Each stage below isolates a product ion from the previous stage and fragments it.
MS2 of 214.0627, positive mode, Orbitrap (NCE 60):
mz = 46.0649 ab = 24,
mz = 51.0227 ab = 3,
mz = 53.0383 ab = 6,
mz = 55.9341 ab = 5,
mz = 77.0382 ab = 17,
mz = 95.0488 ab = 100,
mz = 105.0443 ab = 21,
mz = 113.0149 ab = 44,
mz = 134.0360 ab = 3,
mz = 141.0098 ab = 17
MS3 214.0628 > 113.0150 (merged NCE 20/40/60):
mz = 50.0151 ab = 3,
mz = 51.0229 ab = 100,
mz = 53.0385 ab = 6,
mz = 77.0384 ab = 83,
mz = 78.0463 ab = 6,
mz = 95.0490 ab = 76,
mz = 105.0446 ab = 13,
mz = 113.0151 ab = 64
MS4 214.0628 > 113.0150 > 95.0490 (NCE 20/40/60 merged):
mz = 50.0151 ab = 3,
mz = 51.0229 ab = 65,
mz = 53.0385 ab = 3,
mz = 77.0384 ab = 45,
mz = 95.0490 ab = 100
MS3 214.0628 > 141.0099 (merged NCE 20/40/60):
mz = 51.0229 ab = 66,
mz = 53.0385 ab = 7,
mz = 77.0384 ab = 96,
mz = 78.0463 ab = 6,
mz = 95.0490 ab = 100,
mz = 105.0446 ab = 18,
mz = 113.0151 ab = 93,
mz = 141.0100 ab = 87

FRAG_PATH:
C10H13ClNO2+ -(C4H7NO2)-> C6H6Cl+
C10H13ClNO2+ -(C3H7NO)-> C7H6ClO+
Adduct	[M+H]+
Formula	C10H12ClNO2
Smiles	CN(C)C(C(=O)O)c1ccc(Cl)cc1
